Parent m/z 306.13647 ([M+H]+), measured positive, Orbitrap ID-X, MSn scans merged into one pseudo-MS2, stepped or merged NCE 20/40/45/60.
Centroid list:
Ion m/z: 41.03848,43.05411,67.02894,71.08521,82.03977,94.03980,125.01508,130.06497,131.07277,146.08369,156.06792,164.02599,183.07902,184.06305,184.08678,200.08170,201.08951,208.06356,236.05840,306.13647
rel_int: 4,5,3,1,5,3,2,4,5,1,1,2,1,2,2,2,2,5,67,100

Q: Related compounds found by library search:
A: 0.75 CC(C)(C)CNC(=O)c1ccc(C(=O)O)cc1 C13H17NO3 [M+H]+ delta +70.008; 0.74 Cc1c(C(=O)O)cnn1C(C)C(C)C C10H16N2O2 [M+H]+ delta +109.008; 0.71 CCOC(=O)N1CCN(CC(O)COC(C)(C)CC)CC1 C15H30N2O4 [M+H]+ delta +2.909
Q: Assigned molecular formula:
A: C16H20ClN3O
Q: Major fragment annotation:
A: 236.05840 C11H11ClN3O+; 208.06356 C10H11ClN3+; 82.03977 C3H4N3+; 43.05411 C3H7+; 41.03848 C3H5+
Q: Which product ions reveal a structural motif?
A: 125.01508 = chlorobenzyl
Q: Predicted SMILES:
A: Cc1c(Cl)cccc1-n1ccnc(NCCC(C)C)c1=O
